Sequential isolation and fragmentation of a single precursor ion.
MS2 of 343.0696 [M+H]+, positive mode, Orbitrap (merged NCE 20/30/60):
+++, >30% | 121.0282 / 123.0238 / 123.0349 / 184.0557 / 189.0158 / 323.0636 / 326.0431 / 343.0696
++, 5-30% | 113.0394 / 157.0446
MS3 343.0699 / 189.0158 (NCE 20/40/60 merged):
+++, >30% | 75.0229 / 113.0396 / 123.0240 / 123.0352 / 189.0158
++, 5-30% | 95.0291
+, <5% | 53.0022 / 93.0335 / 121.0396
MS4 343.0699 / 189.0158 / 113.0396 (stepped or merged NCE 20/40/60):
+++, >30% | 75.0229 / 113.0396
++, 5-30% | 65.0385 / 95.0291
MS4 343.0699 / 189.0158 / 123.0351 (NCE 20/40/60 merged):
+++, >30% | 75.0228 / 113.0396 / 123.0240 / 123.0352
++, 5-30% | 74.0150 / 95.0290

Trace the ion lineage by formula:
C15H11F4N2O3+, minus C7H7FN2O gives C8H4F3O2+
1. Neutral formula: C15H10F4N2O3
2. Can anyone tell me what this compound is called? 2-fluoro-5-[2-(trifluoromethoxy)benzamido]benzamide
3. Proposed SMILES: NC(=O)c1cc(NC(=O)c2ccccc2OC(F)(F)F)ccc1F
